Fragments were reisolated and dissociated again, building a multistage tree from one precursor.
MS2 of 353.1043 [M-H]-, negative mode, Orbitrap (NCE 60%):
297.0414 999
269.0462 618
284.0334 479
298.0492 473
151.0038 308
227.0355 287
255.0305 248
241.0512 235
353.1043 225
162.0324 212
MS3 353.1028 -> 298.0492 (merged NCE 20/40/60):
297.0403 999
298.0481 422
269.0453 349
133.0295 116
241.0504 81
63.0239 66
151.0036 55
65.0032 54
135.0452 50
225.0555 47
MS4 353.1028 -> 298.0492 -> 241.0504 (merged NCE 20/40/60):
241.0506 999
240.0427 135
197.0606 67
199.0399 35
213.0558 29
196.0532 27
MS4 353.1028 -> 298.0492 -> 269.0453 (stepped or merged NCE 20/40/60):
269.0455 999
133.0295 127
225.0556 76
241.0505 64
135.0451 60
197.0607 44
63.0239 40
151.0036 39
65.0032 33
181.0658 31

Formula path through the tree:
C20H17O6- -(C4H7)-> C16H10O6- -(C2HO2)-> C14H9O4-
C20H17O6- -(C4H7)-> C16H10O6- -(CHO)-> C15H9O5-
Formula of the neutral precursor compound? C20H18O6. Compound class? Phenylpropanoids and polyketides > Isoflavonoids. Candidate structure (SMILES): CC(C)=CCc1cc(-c2coc3cc(O)cc(O)c3c2=O)cc(O)c1O. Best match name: Glycyrrhisoflavone.
